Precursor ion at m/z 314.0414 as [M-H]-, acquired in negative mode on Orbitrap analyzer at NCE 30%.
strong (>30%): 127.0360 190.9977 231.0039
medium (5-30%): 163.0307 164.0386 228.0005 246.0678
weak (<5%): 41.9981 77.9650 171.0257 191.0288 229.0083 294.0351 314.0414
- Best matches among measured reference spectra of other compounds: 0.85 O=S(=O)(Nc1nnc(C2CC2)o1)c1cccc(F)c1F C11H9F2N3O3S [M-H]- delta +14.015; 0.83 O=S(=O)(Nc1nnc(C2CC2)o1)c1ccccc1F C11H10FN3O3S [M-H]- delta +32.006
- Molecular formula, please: C12H11F2N3O3S
- Fragment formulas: 294.0351 C12H9FN3O3S-, 127.0360 C7H5F2-
- Neutral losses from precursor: FH (hydrogen fluoride) to 294.0351
- Report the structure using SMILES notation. c1c(C)c(F)cc(S(=O)(=O)Nc2nnc(C3CC3)o2)c1F
